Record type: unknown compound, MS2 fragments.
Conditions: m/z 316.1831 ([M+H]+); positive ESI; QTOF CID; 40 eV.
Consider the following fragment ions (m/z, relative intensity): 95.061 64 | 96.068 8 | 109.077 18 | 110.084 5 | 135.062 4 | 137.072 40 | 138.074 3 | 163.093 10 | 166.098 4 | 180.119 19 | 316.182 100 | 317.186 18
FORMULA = C18H22FN3O
SMILES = CC1CN(C(=O)CCc2cncn2C)CCc2ccc(F)cc21
